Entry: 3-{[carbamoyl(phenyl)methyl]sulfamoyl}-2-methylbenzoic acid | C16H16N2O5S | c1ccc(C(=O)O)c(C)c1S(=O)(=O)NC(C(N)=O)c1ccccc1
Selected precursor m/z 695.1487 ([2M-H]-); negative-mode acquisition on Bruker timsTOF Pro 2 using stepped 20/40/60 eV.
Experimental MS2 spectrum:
{"peaks": [[155.0174,28],[170.0278,3],[199.0069,6],[260.0751,29],[304.0647,3],[347.0706,100]]}
